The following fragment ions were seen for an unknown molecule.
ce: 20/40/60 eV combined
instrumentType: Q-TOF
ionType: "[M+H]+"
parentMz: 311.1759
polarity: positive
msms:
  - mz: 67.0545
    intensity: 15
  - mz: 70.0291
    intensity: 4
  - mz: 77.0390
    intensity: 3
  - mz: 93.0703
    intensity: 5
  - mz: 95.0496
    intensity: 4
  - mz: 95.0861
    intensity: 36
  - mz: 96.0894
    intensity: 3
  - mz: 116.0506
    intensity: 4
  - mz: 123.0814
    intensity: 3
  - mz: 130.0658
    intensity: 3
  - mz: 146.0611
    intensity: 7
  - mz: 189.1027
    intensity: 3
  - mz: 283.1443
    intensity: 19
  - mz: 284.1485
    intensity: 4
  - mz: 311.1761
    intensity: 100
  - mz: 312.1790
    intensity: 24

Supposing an [M+H]+ ion, M works out to 311.1759 - 1.0073 = 310.1686 Da.
25 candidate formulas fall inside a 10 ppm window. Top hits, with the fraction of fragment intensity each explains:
C19H22N2O2 +1.6 ppm, 78%
C16H23FN2O3 -2.1 ppm, 78%
C12H19FN8O +6.6 ppm, 78%
Rather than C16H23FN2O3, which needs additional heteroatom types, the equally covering C19H22N2O2 is selected (+1.6 ppm, RDBE 10).
MS2 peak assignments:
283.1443 C17H19N2O2+, loss of ethylene (C2H4)
146.0611 C9H8NO+, loss of C10H15NO
95.0861 C7H11+, loss of C12H12N2O2
95.0496 C6H7O+, loss of C13H16N2O
93.0703 C7H9+, loss of C12H14N2O2
70.0291 C3H4NO+, loss of C16H19NO
67.0545 C5H7+, loss of C14H16N2O2
Fragment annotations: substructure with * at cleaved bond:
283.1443 *CC1(C(=O)N2CCOC(c3cccc(C#N)c3)C2)CCC1
95.0861 *C1(CC=C)CCC1
95.0496 *CC1(C(*)=O)CCC1
93.0703 *C1(CC=C)CCC1
Solution: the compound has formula C19H22N2O2 and SMILES C=CCC1(C(=O)N2CCOC(c3cccc(C#N)c3)C2)CCC1.
